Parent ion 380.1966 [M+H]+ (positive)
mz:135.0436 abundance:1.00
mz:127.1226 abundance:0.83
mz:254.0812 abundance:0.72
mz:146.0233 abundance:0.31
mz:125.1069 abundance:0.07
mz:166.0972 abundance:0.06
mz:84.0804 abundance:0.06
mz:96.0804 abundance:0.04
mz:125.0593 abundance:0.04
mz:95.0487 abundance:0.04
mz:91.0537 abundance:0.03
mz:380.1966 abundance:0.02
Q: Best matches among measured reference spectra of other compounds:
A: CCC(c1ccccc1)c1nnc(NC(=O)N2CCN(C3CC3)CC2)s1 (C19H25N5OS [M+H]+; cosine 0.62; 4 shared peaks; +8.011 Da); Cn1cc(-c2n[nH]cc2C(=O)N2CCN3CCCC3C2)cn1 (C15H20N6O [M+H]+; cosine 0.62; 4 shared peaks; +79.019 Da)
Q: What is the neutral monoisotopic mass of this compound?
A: 379.1896
Q: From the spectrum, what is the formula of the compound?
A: C22H25N3O3
Q: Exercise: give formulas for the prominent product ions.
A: 254.0812 C15H12NO3+; 135.0436 C8H7O2+; 127.1226 C7H15N2+
Q: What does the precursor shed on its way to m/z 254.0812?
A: C7H14N2
Q: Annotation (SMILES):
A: COc1ccc(C(=O)Nc2ccccc2C(=O)N2CCN3CCCC3C2)cc1
Q: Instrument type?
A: Orbitrap ID-X
Q: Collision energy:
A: NCE 20/30/60 merged
